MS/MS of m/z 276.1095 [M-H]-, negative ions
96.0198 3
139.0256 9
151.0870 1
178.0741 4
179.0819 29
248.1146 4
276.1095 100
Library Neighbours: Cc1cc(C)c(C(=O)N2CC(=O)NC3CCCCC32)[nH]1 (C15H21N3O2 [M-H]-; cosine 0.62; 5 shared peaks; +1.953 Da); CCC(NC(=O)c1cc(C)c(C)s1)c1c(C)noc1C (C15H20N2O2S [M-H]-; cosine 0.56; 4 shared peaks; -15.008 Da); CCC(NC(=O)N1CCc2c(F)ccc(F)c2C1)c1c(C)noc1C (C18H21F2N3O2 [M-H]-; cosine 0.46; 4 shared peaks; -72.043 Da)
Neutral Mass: 277.1175
Candidate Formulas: C8H19F3N3O2P (+0.3 ppm), C10H17F2N5S (-1.8 ppm), C11H19NO7 (+2.3 ppm), C12H15N5O3 (-2.6 ppm); 9 CHNOPSFCl formulas within 5 ppm
Formula: C12H15N5O3
Fragments: 248.1146 C11H14N5O2-, 179.0819 C9H11N2O2-, 139.0256 C4H3N4O2-
Smiles: O=C(NCc1nc(=O)[nH][nH]1)c1coc(C2CCCC2)n1
Instrument: Orbitrap ID-X
Collision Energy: NCE 20
